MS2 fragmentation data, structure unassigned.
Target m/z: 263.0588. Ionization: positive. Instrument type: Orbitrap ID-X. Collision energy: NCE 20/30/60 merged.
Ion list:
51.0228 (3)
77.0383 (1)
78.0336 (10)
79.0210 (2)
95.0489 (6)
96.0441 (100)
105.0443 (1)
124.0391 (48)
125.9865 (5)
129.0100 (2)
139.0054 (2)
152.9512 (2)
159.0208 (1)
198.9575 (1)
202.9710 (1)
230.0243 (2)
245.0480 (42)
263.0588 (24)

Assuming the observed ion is [M+H]+, M is 263.0588 - 1.0073 = 262.0515 Da.
Formula: C13H11ClN2O2, +2.4 ppm, RDBE 9 (one of 18 candidates at 5 ppm).
Assigned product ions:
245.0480 C13H10ClN2O+, loss of water (H2O)
125.9865 C6H3ClO+, loss of C7H9N2O
78.0336 C5H4N+, loss of C8H8ClNO2
Which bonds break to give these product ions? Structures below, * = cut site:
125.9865 *Oc1cc(*)ccc1Cl
78.0336 *c1ccccn1
Structural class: Anilides
Correct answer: COc1cc(NC(=O)c2ccccn2)ccc1Cl with formula C13H11ClN2O2
